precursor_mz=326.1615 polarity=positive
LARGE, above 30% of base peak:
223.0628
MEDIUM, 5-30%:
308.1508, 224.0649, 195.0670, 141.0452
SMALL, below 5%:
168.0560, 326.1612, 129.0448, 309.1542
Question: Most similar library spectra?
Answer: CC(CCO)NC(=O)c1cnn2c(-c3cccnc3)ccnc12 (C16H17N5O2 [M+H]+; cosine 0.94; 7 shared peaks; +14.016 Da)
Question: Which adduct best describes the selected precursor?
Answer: [M+H]+
Question: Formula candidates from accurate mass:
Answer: C17H19N5O2 (+1.1 ppm), C14H25F2NO3S (+5.9 ppm), C15H18F3N5 (+8.6 ppm); 30 CHNOPSFCl formulas within 10 ppm
Question: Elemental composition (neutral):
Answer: C17H19N5O2
Question: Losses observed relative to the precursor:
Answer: H2O (water) to 308.1508
Question: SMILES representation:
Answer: CCC(C)(O)CNC(=O)c1cnn2c(-c3cccnc3)ccnc12
Question: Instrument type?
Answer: Bruker timsTOF Pro 2
Question: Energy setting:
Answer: stepped 20/40/60 eV
Question: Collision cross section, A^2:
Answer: 180.0
